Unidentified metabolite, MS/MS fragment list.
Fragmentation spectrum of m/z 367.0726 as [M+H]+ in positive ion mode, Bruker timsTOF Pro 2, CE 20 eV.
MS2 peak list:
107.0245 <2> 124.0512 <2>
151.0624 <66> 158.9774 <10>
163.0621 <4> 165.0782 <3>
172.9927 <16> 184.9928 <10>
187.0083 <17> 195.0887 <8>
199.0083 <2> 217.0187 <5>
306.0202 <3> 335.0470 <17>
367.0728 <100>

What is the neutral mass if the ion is [M+H]+? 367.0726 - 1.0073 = 366.0653 Da.
161 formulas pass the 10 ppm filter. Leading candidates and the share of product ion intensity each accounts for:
C10H13F2N6O5P 0.0 ppm, 100%
C13H19ClN2O6S +0.2 ppm, 100%
C16H16Cl2N4O2 +0.8 ppm, 100%
C15H10N8O2S +1.6 ppm, 100%
The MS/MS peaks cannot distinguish C16H16Cl2N4O2 from C15H10N8O2S. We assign C16H16Cl2N4O2 (+0.8 ppm error, RDBE 10).
My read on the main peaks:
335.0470 C15H13Cl2N4O+, loss of methanol (CH4O)
306.0202 C14H10Cl2N3O+, loss of C2H7NO
217.0187 C10H11Cl2O+, loss of C6H6N4O
187.0083 C9H9Cl2+, loss of C7H8N4O2
184.9928 C9H7Cl2+, loss of C7H10N4O2
172.9927 C8H7Cl2+, loss of C8H10N4O2
163.0621 C7H7N4O+, loss of C9H10Cl2O
158.9774 C7H5Cl2+, loss of C9H12N4O2
Here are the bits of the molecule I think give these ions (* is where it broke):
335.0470 *CCC(Nc1ncnc2onc(C)c12)c1ccc(Cl)c(Cl)c1
217.0187 *C(CCOC)c1ccc(Cl)c(Cl)c1
187.0083 *CCC(*)c1ccc(Cl)c(Cl)c1
184.9928 *CCC(*)c1ccc(Cl)c(Cl)c1
Verdict: COCCC(Nc1ncnc2onc(C)c12)c1ccc(Cl)c(Cl)c1 (formula C16H16Cl2N4O2).
